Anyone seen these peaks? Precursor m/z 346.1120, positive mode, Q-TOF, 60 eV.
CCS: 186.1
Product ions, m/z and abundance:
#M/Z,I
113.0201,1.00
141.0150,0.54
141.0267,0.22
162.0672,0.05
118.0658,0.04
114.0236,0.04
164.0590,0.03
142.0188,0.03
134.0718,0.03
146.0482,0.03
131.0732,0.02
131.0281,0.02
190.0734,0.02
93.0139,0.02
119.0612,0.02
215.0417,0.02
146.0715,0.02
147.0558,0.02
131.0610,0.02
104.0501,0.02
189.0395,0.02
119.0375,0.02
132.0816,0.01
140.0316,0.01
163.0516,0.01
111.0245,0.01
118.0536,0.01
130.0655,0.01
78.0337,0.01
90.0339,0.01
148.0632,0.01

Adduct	[M+H]+
Fragments	141.0150 C7H3F2O+, 113.0201 C6H3F2+
Formula	C16H13F2N5O2
Groups	amide, methoxy, benzene ring, aryl fluoride
Smiles	COc1ccc(NC(=O)c2ccc(F)c(F)c2)cc1-n1nnnc1C
